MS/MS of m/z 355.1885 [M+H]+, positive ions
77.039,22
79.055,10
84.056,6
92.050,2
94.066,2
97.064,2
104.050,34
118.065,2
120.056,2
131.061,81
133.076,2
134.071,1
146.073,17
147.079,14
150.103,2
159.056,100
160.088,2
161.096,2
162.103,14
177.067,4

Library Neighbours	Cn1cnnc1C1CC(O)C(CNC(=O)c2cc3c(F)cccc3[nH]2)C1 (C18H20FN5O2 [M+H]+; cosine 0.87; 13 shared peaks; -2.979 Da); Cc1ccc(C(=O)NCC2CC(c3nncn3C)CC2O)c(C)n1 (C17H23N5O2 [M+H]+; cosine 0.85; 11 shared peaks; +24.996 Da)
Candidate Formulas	C17H35ClOS2 (-1.6 ppm), C18H22N6O2 (+2.3 ppm), C17H27ClN4O2 (-2.9 ppm); 51 CHNOPSFCl formulas within 10 ppm
Formula	C18H22N6O2
Fragments	162.103 C9H12N3+; 159.056 C9H7N2O+; 146.073 C8H8N3+; 131.061 C8H7N2+; 77.039 C6H5+
Groups	amide; alcohol; pyridine; imidazole
Smiles	Cc1ccn2cc(C(=O)NCC3CC(c4nncn4C)CC3O)nc2c1
Instrument	Bruker timsTOF Pro 2
Collision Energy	60 eV
Ccs	187.9
